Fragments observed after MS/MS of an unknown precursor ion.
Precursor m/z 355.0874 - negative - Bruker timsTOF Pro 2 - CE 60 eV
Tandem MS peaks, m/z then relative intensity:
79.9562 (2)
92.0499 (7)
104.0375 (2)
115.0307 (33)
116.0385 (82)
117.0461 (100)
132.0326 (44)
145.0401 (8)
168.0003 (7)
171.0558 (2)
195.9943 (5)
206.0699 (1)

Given [M-H]-, one obtains M = 355.0874 + 1.0073 = 356.0947 Da.
114 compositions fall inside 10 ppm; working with C17H16N4O3S (+1.0 ppm; RDBE 12).
Interpretation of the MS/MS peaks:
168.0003 C6H4N2O2S-, loss of C11H11N2O
132.0326 C7H4N2O-, loss of C10H11N2O2S
117.0461 C7H5N2-, loss of C10H10N2O3S
116.0385 C7H4N2-, loss of C10H11N2O3S
115.0307 C7H3N2-, loss of C10H12N2O3S
Fragment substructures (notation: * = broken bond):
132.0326 *NC(=O)c1ccccc1N*
117.0461 *c1c[nH]c2ncccc12
116.0385 *c1c[nH]c2ncccc12
115.0307 *c1c[nH]c2ncccc12
Result: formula C17H16N4O3S, SMILES C=CCNC(=O)c1ccccc1NS(=O)(=O)c1c[nH]c2ncccc12
